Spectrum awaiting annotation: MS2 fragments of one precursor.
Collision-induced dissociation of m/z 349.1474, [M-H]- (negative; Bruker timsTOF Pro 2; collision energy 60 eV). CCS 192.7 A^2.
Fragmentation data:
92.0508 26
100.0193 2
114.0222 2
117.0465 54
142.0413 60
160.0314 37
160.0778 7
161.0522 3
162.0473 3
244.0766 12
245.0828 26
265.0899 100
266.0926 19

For [M-H]- the neutral molecule weighs 349.1474 + 1.0073 = 350.1547.
How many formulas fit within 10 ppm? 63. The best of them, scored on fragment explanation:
C20H19FN4O +1.1 ppm, 94%
C23H18N4 +4.4 ppm, 92%
C12H18N10O3 -4.7 ppm, 83%
C13H16F2N10 +5.5 ppm, 93%
Unlike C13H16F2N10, C20H19FN4O can explain m/z 160.0778, namely as C10H10NO-.
Highest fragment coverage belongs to C20H19FN4O, which deviates by +1.1 ppm and has RDBE 13.
Subformula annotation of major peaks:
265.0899 C15H10FN4-, loss of C5H8O
245.0828 C15H9N4-, loss of C5H9FO
160.0314 C8H3FN3-, loss of C12H15NO
142.0413 C8H4N3-, loss of C12H14FNO
92.0508 C6H6N-, loss of C14H12FN3O
These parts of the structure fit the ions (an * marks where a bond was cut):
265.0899 *Nc1ccc(C(*)Nc2ncnc3c(F)cccc23)cc1
160.0314 *Nc1ncnc2c(F)cccc12
142.0413 *Nc1ncnc2c(*)cccc12
92.0508 *Nc1ccc(*)cc1
Verdict: N-(4-{1-[(8-fluoroquinazolin-4-yl)amino]ethyl}phenyl)cyclopropanecarboxamide, formula C20H19FN4O, SMILES CC(Nc1ncnc2c(F)cccc12)c1ccc(NC(=O)C2CC2)cc1.
